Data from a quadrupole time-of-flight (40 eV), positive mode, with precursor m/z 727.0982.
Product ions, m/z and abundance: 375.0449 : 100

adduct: [2M+Na]+
formula: C15H16N2O4S2
rdbe: 9
